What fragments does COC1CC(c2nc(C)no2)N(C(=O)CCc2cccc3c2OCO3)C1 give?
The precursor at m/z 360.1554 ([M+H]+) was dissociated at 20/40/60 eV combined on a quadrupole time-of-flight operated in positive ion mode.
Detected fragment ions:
mz,intensity,formula
68.0506,29,C4H6N+
77.0397,7,C6H5+
79.0550,4,C6H7+
91.0549,10,C7H7+
100.0762,100,C5H10NO+
105.0341,3,C7H5O+
119.0499,6,C8H7O+
135.0447,80,C8H7O2+
149.0608,20,C9H9O2+
177.0555,6,C10H9O3+
184.1089,73,C8H14N3O2+
276.1242,3,C15H18NO4+
360.1565,25,C18H22N3O5+
CCS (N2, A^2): 173.9
